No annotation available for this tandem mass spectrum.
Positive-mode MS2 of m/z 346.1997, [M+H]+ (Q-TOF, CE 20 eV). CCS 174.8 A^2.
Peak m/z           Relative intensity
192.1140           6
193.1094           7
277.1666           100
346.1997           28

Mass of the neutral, [M+H]+ basis: 346.1997 - 1.0073 = 345.1924 Da
Taking C16H23N7O2 from the 33 candidates at 10 ppm (+3.2 ppm error, RDBE 9).
Diagnostic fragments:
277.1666 C14H21N4O2+, loss of C2H3N3
193.1094 C9H13N4O+, loss of C7H11N3O
192.1140 C10H14N3O+, loss of C6H10N4O
Cleavage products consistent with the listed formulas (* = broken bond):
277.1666 *CCCC(=O)N1CCN(c2nc(C)cc(OC)n2)CC1
192.1140 *CCN(CC*)c1nc(C)cc(OC)n1
Final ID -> COc1cc(C)nc(N2CCN(C(=O)CCCn3cncn3)CC2)n1 | C16H23N7O2
